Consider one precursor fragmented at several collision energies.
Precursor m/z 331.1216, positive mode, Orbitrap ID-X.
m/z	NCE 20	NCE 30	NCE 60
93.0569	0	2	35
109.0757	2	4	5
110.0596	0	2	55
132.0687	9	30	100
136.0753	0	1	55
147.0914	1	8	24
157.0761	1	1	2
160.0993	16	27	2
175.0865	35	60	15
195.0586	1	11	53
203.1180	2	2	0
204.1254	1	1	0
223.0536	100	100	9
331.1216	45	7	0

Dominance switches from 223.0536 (C10H11N2O2S+) to 132.0687 (C8H8N2+) across the collision energy range.
What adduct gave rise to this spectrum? [M+H]+
Molecular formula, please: C16H18N4O2S
Elucidated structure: c1cccnc1CNC(=O)CC1CSc2nc(C)c(C)c(=O)n21
